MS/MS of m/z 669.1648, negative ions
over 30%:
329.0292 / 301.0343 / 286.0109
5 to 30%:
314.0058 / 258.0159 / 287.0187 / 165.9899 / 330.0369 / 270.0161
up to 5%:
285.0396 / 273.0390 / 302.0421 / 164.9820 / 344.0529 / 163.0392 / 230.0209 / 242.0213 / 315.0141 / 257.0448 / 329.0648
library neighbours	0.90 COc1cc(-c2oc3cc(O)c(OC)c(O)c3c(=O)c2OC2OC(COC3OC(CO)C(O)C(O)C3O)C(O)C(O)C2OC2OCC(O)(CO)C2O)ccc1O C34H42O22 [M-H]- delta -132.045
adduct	[M-H]-
formula	C29H34O18
class	Flavonoids
np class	Shikimates and Phenylpropanoids > Flavonoids > Flavonols
groups	phenol; alcohol; methoxy; glycoside; benzene ring
smiles	OC1C(CO)OC(Oc2c(-c3ccc(O)c(OC)c3)oc3c(OC)c(O)cc(O)c3c2=O)C(OC2OC(CO)C(O)C(O)C2O)C1O
name	Limocitrin 3-O-sophoroside
instrument	Orbitrap ID-X
collision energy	NCE 60%
